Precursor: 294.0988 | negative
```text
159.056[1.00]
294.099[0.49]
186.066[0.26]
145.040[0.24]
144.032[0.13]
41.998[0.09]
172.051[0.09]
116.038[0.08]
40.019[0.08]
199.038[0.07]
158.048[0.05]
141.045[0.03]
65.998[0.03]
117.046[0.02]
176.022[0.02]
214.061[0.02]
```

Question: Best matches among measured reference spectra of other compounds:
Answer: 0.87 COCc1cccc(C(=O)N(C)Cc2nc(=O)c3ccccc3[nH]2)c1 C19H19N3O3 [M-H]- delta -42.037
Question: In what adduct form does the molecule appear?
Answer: [M-H]-
Question: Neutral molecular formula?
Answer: C15H13N5O2
Question: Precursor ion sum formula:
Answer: C15H12N5O2-
Question: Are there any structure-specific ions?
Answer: 41.998 = cyanate
Question: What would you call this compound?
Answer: N-methyl-N-[(4-oxo-3,4-dihydroquinazolin-2-yl)methyl]pyrazine-2-carboxamide
Question: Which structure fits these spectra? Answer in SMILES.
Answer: CN(Cc1nc(=O)c2ccccc2[nH]1)C(=O)c1cnccn1
Question: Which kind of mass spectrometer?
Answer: Orbitrap ID-X, MSn scans merged into one pseudo-MS2
Question: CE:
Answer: stepped or merged NCE 20/40/45/60
